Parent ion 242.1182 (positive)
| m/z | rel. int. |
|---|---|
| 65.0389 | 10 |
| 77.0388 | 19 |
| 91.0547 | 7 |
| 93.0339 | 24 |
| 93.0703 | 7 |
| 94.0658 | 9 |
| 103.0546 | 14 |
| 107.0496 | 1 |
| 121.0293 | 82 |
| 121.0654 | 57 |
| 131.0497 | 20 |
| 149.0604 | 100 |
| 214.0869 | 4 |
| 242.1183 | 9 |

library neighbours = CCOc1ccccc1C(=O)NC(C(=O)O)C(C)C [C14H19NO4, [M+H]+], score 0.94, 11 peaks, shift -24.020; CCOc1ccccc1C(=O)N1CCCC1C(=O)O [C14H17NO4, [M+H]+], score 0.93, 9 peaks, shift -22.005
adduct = [M+H]+
neutral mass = 241.1103
candidate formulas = C8H15N7S (-0.2 ppm), C7H17ClFN5O (+1.5 ppm), C12H16FNO3 (-2.1 ppm), C15H15NO2 (+2.7 ppm), C8H12FN7O (+9.1 ppm); 13 CHNOPSFCl formulas within 10 ppm
formula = C15H15NO2
diagnostic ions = 77.0388 = phenyl
groups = amide; benzene ring
smiles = CCOc1ccccc1C(=O)Nc1ccccc1
name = 2-ethoxy-N-phenylbenzamide
instrument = Bruker timsTOF Pro 2
collision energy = stepped 20/40/60 eV
ccs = 153.0
